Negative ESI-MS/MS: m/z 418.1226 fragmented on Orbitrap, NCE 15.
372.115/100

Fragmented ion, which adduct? [M+HCOO]-. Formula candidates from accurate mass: C10H20FN5O9 (-0.3 ppm), C19H17F2N3O3 (+1.6 ppm), C14H21ClFN7S (-2.1 ppm), C8H20ClF4N7O3 (-2.2 ppm), C14H18ClF2N7O (+3.9 ppm); 52 CHNOPSFCl formulas within 5 ppm. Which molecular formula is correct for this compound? C19H17F2N3O3. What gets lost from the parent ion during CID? CH2O2 (formic acid from the adduct) to 372.115. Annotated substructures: amide, ketone, benzene ring, aryl fluoride, alkyne. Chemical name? GLP-26. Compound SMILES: C#CCNC(=O)C(=O)c1c(C)c(C(=O)Nc2ccc(F)c(F)c2)n(C)c1C.
